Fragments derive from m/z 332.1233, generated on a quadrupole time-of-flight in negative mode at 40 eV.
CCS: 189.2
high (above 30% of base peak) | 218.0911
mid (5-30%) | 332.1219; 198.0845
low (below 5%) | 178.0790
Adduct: [M-H]-
Neutral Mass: 333.1300
Formula: C14H18F3N3O3
Groups: carbamate; piperidine; imidazole; trifluoromethyl
Smiles: O=C(OC1CCOC1)N1CCC(c2ncc(C(F)(F)F)[nH]2)CC1
